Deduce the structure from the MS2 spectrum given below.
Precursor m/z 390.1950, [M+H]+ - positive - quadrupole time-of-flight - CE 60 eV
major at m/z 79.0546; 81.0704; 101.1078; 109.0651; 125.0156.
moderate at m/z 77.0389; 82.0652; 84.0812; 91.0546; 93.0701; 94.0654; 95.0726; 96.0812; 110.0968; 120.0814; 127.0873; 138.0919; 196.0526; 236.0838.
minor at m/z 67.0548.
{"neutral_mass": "389.1870", "precursor_ion": "C21H29ClN3O2+", "fragments": "196.0526 C10H11ClNO+; 127.0873 C6H11N2O+; 125.0156 C7H6Cl+; 109.0651 C7H9O+; 101.1078 C5H13N2+; 84.0812 C5H10N+; 81.0704 C6H9+; 79.0546 C6H7+", "diagnostic_ions": "125.0156 = chlorobenzyl; 91.0546 = benzyl/tropylium; 84.0812 = tetrahydropyridinium (piperidine type); 77.0389 = phenyl", "formula": "C21H28ClN3O2", "rdbe": "9", "groups": "amide; secondary amine; benzene ring; piperidine; piperazine; aryl chloride", "smiles": "C(C(=O)N1CCN(C(=O)C2CC23CCNCC3)CC1C)c1cccc(Cl)c1"}
